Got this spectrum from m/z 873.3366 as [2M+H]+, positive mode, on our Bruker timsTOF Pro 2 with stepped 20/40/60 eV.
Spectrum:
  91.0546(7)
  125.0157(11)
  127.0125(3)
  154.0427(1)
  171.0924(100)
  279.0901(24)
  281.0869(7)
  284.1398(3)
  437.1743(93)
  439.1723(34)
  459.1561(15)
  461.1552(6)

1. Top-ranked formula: C24H25ClN4O2
2. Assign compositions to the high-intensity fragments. 437.1743 C24H26ClN4O2+; 279.0901 C14H16ClN2O2+; 171.0924 C11H11N2+
3. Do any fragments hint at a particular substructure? 125.0157 = chlorobenzyl; 91.0546 = benzyl/tropylium
4. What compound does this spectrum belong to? N-[(1-benzyl-1H-pyrazol-4-yl)methyl]-1-[(2-chlorophenyl)methyl]-N-methyl-5-oxopyrrolidine-3-carboxamide
5. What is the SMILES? c1ccc(Cn2cc(CN(C)C(=O)C3CC(=O)N(Cc4ccccc4Cl)C3)cn2)cc1
